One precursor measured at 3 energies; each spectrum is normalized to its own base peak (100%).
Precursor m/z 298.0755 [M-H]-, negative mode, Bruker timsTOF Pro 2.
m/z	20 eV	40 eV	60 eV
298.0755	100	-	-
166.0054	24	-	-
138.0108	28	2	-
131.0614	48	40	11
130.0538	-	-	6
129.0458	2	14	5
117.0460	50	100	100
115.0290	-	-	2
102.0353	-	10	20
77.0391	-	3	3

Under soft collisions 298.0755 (C16H13ClN3O-) leads; under hard collisions 117.0460 (C7H5N2-) leads.
1. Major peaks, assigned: 166.0054 C8H5ClNO-, 138.0108 C7H5ClN-, 131.0614 C8H7N2-, 129.0458 C8H5N2-, 117.0460 C7H5N2-, 102.0353 C7H4N-
2. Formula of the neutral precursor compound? C16H14ClN3O
3. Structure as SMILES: O=C(Cn1cnc2ccccc21)NCc1ccc(Cl)cc1
